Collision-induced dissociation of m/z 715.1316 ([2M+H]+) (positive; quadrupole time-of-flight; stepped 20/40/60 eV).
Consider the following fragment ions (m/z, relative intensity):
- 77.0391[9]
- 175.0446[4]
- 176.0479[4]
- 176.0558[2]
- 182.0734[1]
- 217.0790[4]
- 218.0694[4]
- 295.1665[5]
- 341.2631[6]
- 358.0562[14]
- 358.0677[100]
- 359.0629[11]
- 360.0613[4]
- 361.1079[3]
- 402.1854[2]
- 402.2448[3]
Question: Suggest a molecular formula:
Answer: C17H15N3O2S2
Question: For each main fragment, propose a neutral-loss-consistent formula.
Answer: 358.0677 C17H16N3O2S2+; 77.0391 C6H5+
Question: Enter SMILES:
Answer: O=S(=O)(Nc1nnc(C2(c3ccccc3)CC2)s1)c1ccccc1
